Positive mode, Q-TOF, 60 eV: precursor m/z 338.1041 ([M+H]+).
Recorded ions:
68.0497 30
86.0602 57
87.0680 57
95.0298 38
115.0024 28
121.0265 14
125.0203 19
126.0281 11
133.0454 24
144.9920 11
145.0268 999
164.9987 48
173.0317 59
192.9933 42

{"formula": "C14H18F3NO3S", "groups": "amide; sulfone; benzene ring; trifluoromethyl", "smiles": "CC(C)N(C)C(=O)C(C)S(=O)(=O)c1cccc(C(F)(F)F)c1"}
